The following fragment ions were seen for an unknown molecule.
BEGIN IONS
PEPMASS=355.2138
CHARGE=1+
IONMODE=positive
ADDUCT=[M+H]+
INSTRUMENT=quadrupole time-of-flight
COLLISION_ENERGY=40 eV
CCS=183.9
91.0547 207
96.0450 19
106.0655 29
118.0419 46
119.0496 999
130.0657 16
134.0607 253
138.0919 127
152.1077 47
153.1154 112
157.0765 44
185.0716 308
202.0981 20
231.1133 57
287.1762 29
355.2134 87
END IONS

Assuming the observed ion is [M+H]+, M is 355.2138 - 1.0073 = 354.2065 Da.
Of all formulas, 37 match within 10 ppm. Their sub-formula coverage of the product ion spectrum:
C17H27FN4O3 -0.6 ppm, 80%
C18H31N2O3P -2.0 ppm, 80%
C20H26N4O2 +2.7 ppm, 100%
C15H27ClN8 +5.1 ppm, 81%
C13H23FN10O +7.0 ppm, 83%
Going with C20H26N4O2 here - most fragments fit it, +2.7 ppm off, RDBE 10.
Major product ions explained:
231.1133 C13H15N2O2+, loss of C7H12N2
185.0716 C11H9N2O+, loss of C9H18N2O
157.0765 C10H9N2+, loss of C10H18N2O2
152.1077 C9H14NO+, loss of C11H13N3O
138.0919 C8H12NO+, loss of C12H15N3O
134.0607 C8H8NO+, loss of C12H19N3O
119.0496 C8H7O+, loss of C12H20N4O
91.0547 C7H7+, loss of C13H20N4O2; benzyl/tropylium
The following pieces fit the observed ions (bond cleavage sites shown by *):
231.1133 *Cc1cccc(C(=O)NC2CCC(=O)NC2*)c1
185.0716 *C(=O)c1cccc(Cn2ccnc2)c1
157.0765 *c1cccc(Cn2ccnc2)c1
152.1077 *C1CCC(=O)NC1C(C)(C)C
Compound: N-[(2S,3R)-2-tert-butyl-6-oxopiperidin-3-yl]-3-[(1H-imidazol-1-yl)methyl]benzamide. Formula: C20H26N4O2. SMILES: CC(C)(C)C1NC(=O)CCC1NC(=O)c1cccc(Cn2ccnc2)c1.
